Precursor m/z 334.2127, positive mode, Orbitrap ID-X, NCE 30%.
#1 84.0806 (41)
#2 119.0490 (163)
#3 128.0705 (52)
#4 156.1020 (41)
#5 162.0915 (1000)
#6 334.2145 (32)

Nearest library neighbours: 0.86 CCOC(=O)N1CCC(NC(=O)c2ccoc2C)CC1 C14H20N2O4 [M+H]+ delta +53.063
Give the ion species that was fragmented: [M+H]+
Proposed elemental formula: C18H27N3O3
Precursor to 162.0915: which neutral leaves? C8H16N2O2
Structurally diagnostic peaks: 84.0806 = tetrahydropyridinium (piperidine type)
Structural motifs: amide; secondary amine; carbamate; benzene ring; piperidine
Suggested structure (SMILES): CCOC(=O)N1CCC(NCCNC(=O)c2ccccc2C)CC1
